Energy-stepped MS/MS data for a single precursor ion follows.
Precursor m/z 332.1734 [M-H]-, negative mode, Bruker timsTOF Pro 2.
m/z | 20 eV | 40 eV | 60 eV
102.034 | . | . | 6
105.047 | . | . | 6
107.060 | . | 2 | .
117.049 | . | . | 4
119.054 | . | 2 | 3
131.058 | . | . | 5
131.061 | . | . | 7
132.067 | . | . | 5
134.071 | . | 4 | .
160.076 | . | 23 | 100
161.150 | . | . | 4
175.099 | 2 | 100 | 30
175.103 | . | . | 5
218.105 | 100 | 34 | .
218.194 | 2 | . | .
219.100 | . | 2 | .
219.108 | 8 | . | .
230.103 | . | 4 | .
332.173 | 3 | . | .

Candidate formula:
C16H23N5O3
Molecular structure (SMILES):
Cc1nn(C)c(C)c1-c1cc(C(=O)NCCC(=O)OC(C)C)[nH]n1
